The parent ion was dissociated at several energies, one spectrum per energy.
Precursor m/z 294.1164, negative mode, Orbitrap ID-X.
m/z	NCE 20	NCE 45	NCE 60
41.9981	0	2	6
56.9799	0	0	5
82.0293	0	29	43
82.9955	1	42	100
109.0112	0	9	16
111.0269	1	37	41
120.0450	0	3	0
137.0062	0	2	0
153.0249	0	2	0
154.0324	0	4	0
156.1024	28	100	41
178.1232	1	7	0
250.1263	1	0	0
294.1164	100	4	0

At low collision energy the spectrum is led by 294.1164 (C15H20NO3S-); at high energy, 82.9955 (C4H3S-) takes over.
- What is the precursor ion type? [M-H]-
- Formula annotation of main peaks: 156.1024 C8H14NO2-; 111.0269 C6H7S-; 109.0112 C6H5S-; 82.9955 C4H3S-; 82.0293 C4H4NO-
- What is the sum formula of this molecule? C15H21NO3S
- Top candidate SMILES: O=C(O)CCC1CCN(C(=O)CCc2cccs2)CC1
